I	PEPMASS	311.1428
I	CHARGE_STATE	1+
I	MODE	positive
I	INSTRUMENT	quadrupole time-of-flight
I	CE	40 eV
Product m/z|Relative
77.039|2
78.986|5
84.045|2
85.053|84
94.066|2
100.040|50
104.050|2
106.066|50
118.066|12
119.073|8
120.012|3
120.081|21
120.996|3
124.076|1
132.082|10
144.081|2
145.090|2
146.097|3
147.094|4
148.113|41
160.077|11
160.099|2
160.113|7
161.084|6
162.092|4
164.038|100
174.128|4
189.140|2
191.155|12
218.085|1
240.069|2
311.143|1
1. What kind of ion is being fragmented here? [M+H]+
2. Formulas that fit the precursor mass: C15H22N2O3S (+1.3 ppm), C16H15FN6 (+4.2 ppm), C17H23ClO3 (+6.3 ppm), C13H19FN6S (-6.7 ppm); 38 CHNOPSFCl formulas within 10 ppm
3. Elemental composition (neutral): C15H22N2O3S
4. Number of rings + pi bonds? 6
5. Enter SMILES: CCC1CN(c2ccccc2)CCN1C(=O)CS(C)(=O)=O
